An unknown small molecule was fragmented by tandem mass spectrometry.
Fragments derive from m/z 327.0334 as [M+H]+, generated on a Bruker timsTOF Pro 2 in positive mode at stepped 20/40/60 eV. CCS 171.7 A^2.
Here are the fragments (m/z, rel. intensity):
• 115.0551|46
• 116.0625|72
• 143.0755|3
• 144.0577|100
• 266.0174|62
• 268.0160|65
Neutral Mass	326.0266
Formula	C13H15BrN2O3
Smiles	NC(=O)OCCNC(=O)C1CC1c1cccc(Br)c1
